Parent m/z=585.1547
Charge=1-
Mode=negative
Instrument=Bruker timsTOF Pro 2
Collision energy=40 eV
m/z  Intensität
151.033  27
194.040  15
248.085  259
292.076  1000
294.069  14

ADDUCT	[2M-H]-
FORMULA	C15H16ClNO3
FRAGMENTS	248.085 C14H15ClNO-
SMILES	O=C(O)C1CCN(C(=O)C2CC2c2cccc(Cl)c2)C1
